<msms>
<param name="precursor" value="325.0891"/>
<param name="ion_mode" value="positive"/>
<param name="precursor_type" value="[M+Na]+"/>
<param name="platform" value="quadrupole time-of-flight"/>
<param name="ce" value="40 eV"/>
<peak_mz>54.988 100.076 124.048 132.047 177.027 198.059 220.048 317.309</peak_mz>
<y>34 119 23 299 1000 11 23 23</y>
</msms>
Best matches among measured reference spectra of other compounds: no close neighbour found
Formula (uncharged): C12H13F3N4O2
Ion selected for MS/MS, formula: C12H13F3N4NaO2+
Substructures: amide; pyrazole; trifluoromethyl
Structure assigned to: N-methyl-N-[(5-methyl-1,2-oxazol-3-yl)methyl]-1-(2,2,2-trifluoroethyl)-1H-pyrazole-3-carboxamide
Q: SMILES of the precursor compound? Cc1cc(CN(C)C(=O)c2ccn(CC(F)(F)F)n2)no1
